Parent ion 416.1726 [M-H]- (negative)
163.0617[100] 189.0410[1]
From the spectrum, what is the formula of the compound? C23H23N5O3. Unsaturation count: 15. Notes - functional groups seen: methoxy; urea; benzene ring; furan. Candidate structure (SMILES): COc1ccc(C(NC(=O)NCc2nc(-c3ccco3)n[nH]2)c2ccc(C)cc2)cc1. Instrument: Orbitrap ID-X. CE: 30% (normalized).
